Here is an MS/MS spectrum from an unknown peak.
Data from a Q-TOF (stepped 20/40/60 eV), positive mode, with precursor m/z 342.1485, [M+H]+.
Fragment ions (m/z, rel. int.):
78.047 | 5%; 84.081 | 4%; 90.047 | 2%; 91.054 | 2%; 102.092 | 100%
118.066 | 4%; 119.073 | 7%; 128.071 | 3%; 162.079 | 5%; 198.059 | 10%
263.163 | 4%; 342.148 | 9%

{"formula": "C15H23N3O4S", "smiles": "CC1COCCN1C(=O)NCc1cccc(N(C)S(C)(=O)=O)c1"}
